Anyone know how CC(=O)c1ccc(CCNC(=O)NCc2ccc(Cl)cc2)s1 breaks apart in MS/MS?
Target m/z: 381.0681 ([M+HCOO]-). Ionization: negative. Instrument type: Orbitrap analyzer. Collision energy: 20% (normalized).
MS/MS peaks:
mz,intensity,formula
44.9976,100,
139.0215,6,
183.0321,17,
195.0321,3,C9H8ClN2O-
